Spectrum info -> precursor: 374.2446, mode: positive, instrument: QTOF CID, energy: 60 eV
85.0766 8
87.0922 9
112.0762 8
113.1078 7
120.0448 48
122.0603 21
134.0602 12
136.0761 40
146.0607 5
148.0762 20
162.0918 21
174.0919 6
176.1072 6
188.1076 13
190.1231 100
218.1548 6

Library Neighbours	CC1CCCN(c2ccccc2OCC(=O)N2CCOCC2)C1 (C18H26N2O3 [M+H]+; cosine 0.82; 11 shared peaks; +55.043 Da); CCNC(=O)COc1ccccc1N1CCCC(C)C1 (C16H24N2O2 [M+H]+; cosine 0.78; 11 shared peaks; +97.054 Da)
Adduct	[M+H]+
Neutral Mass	373.2365
Candidate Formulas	C21H31N3O3 (+2.1 ppm), C15H33F2N3O5 (-4.0 ppm), C17H35F3NO2P (+4.2 ppm), C19H30F3N3O (+8.6 ppm); 29 CHNOPSFCl formulas within 10 ppm
Formula	C21H31N3O3
Fragments	190.1231 C12H16NO+, 162.0918 C10H12NO+, 136.0761 C8H10NO+, 122.0603 C7H8NO+, 120.0448 C7H6NO+
Smiles	CC(=O)N1CCN(C(=O)C(C)Oc2ccccc2N2CCCC(C)C2)CC1
